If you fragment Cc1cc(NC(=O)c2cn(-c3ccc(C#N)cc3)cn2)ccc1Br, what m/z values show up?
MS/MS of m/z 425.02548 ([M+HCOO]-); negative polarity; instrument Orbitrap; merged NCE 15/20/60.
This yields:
moz = [44.99762,50.00303,67.02961,78.91819,117.04514,141.04512,166.04118,168.05576,379.01977];
intensity = [41,16,3,12,78,15,2,39,100];
ion = ["","C3N-","C3H3N2-","Br-","","C9H5N2-","","C10H6N3-","C18H12BrN4O-"]
